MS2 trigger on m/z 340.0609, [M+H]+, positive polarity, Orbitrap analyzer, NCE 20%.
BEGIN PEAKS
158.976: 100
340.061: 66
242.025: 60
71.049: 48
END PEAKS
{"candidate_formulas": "C14H15ClN3O3P (-1.0 ppm), C12H11FN5O4P (+1.0 ppm), C15H15Cl2N3O2 (-1.5 ppm); 51 CHNOPSFCl formulas within 5 ppm", "formula": "C15H15Cl2N3O2", "smiles": "O=C(Nc1cnn(Cc2ccc(Cl)c(Cl)c2)c1)C1CCCO1"}
